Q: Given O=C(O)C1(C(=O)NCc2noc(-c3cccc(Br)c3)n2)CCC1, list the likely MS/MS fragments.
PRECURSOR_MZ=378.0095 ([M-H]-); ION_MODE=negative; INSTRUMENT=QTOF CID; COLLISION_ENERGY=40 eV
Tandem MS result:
+++ > 30 %:
222.9501 [C8H4BrN2O-]
++ 5–30 %:
78.9178 [Br-], 123.0431, 125.0348, 125.0383, 135.0629, 143.0250 [C8H3N2O-], 150.0297 [C6H4N3O2-], 222.9614, 237.9484, 237.9532, 264.9576 [C10H6BrN2O2-]
+ ≤ 5 %:
108.0452 [C6H6NO-], 264.9779, 264.9855
Collision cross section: 186.7
